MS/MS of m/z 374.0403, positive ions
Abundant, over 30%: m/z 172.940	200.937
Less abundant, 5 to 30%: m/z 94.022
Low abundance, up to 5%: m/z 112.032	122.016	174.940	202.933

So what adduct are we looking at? [M+H]+. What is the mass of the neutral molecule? 373.0325. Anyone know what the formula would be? C15H17BrFNO4. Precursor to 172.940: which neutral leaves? C9H15NO4. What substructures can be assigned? carboxylic acid, amide, benzene ring, aryl fluoride, aryl bromide. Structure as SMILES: O=C(O)CCN(CC1CCCO1)C(=O)c1cc(Br)ccc1F. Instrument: Bruker timsTOF Pro 2. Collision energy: 60 eV. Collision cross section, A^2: 172.8.
